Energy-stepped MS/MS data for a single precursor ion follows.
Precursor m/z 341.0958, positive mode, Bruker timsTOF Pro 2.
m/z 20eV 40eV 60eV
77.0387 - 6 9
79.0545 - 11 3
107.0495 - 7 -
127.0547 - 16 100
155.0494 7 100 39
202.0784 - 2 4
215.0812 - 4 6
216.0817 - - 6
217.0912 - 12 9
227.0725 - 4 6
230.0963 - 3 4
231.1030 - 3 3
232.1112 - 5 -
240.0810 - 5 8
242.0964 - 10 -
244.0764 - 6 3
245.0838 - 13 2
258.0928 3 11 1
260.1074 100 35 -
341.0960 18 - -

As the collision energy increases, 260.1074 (C18H14NO+) gives way to 127.0547 (C10H7+) as the dominant ion.
Adduct	[M+H]+
Fragments	260.1074 C18H14NO+; 258.0928 C18H12NO+; 245.0838 C17H11NO+; 155.0494 C11H7O+; 127.0547 C10H7+
Formula	C18H16N2O3S
Smiles	Cc1ccc(NC(=O)c2ccc3ccccc3c2)cc1S(N)(=O)=O
